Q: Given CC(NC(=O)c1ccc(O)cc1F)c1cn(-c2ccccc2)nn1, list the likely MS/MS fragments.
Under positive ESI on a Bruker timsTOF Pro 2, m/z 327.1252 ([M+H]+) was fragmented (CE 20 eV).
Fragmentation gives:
m/z	Intensity
144.0816	100
162.0919	10
104.0501	10
327.1261	9
156.0464	6
172.0877	4
139.0196	4
189.1145	3
Ion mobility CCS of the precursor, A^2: 177.2
